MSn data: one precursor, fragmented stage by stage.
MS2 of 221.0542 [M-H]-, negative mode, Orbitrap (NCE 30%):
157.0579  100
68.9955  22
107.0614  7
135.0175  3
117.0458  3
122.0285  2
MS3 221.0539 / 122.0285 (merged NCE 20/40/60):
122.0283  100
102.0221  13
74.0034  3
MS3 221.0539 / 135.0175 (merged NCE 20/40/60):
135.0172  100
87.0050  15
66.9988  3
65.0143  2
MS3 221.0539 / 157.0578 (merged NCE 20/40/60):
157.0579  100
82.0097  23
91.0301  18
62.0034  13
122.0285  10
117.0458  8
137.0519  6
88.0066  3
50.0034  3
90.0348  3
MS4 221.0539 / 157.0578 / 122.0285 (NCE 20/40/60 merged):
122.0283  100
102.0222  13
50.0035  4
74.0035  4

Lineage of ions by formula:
C8H8F3N2O2-, minus C4H6O2 gives C4H2F3N2-
C8H8F3N2O2-, minus CHFO2 gives C7H7F2N2-, minus CH4F gives C6H3FN2-
- Give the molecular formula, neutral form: C8H9F3N2O2
- Deduced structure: CCC(C(=O)O)n1ccc(C(F)(F)F)n1
